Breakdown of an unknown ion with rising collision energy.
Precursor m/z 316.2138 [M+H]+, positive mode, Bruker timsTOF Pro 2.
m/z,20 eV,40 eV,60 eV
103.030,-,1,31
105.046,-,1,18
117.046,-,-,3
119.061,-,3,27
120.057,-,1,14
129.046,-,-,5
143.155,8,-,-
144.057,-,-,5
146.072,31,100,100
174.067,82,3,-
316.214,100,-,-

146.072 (C8H8N3+) becomes the base peak at high energy, while 316.214 (C17H26N5O+) holds that role at low energy.
- Determine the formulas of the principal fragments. 174.067 C9H8N3O+, 146.072 C8H8N3+, 120.057 C6H6N3+, 119.061 C7H7N2+, 105.046 C6H5N2+, 103.030 C6H3N2+
- Molecular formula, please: C17H25N5O
- Any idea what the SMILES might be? CCN1CCCC(CNC(=O)CN(C)c2ccc(C#N)cn2)C1
- Compound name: 2-[(5-cyanopyridin-2-yl)(methyl)amino]-N-[(1-ethylpiperidin-3-yl)methyl]acetamide
